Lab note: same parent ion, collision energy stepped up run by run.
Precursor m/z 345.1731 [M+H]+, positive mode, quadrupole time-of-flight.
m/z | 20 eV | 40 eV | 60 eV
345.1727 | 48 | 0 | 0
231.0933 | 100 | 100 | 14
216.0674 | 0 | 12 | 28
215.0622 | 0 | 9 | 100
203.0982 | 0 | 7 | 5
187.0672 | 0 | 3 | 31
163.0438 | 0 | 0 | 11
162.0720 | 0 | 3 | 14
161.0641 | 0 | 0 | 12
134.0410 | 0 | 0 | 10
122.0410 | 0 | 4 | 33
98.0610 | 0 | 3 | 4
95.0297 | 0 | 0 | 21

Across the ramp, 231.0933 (C13H12FN2O+) is the base peak at the low end and 215.0622 (C12H8FN2O+) at the high end.
Determine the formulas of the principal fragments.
231.0933 C13H12FN2O+, 215.0622 C12H8FN2O+, 187.0672 C11H8FN2+, 95.0297 C6H4F+
Formula:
C18H21FN4O2
Assigned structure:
CC(C)c1c(C(=O)N2CCC(C(N)=O)C2)cnn1-c1ccc(F)cc1
